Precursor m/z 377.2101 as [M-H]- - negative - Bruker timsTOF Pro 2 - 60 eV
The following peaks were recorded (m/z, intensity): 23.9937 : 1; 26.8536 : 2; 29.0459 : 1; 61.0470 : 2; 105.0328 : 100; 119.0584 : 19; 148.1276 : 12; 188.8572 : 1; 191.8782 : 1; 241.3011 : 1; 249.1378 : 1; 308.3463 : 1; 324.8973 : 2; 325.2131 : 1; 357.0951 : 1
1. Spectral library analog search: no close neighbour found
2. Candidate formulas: C15H31ClF4N4 (+0.1 ppm), C19H35ClO5 (+0.2 ppm), C21H26N6O (+1.5 ppm), C23H32F2S (-5.0 ppm); 46 CHNOPSFCl formulas within 10 ppm
3. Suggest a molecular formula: C21H26N6O
4. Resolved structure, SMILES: Cc1n[nH]c2ncc(NC(=O)C3CCn4c(cnc4C4CCCCC4)C3)cc12
